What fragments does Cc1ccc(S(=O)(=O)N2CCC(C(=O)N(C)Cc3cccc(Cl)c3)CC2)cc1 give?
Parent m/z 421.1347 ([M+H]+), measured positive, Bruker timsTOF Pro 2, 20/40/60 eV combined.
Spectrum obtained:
m/z 91.0543 | 100 <C7H7+>; 155.0167 | 86 <C7H7O2S+>; 266.0849 | 60 <C13H16NO3S+>; 421.1346 | 58 <C21H26ClN2O3S+>; 238.0903 | 57 <C12H16NO2S+>; 125.0156 | 45 <C7H6Cl+>; 184.0433 | 45 <C8H10NO2S+>; 156.0443 | 26 <C10H6NO+>
